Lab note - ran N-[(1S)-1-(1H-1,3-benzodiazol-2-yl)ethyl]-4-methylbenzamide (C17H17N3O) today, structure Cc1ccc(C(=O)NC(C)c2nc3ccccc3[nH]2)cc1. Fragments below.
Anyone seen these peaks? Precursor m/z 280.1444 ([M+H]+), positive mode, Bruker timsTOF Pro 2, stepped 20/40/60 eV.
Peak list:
[145.0765, 999]
[119.0495, 645]
[91.0546, 490]
[280.1450, 293]
[92.0498, 161]
[65.0390, 54]
[263.1181, 20]
CCS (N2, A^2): 170.6
